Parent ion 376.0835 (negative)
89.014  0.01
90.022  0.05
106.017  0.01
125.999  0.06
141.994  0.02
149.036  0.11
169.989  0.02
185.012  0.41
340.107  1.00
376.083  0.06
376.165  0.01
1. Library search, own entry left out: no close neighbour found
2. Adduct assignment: [M+Cl]-
3. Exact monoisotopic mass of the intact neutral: 341.1142
4. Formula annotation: C15H20ClN3O4
5. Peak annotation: 340.107 C15H19ClN3O4-; 185.012 C7H6ClN2O2-; 149.036 C7H5N2O2-; 125.999 C5H3ClN2-; 90.022 C5H2N2-
6. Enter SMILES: C(=O)(NCC1CCCC(C)O1)Nc1cnc(C(=O)OC)c(Cl)c1
7. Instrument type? Orbitrap ID-X
8. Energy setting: NCE 15/20/60 merged
